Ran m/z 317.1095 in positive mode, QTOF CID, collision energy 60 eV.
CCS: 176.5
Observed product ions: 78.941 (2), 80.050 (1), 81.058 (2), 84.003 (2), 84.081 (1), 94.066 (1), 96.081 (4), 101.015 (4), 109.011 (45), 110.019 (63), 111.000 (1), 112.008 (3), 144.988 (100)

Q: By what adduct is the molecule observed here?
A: [M+H]+
Q: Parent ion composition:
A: C14H22ClN2O2S+
Q: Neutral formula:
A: C14H21ClN2O2S
Q: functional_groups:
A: amide; methoxy; primary amine; piperidine; thiophene; aryl chloride
Q: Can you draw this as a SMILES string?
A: COC1CCN(C(=O)C(C)c2ccc(Cl)s2)C(CN)C1
